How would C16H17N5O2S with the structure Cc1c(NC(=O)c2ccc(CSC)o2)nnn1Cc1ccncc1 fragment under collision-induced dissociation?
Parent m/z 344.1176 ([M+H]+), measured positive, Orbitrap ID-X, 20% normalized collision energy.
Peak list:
(94.0651, 77)  (145.0761, 84)  (155.0161, 100)  (199.0868, 44)  (223.0539, 46)  (240.1134, 48)  (296.1146, 53)  (344.1174, 35)
